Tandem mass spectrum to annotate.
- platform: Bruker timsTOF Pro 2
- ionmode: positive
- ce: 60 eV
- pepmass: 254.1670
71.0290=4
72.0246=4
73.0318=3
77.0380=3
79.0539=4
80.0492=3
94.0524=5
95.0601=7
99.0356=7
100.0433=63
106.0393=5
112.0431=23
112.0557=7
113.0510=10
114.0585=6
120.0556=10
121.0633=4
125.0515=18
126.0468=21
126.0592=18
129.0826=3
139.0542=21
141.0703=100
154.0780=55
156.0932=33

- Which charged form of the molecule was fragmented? [M+H]+
- Deduce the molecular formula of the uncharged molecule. C13H20FN3O
- Structure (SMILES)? CCc1ncnc(N(C)CC2CCCCO2)c1F
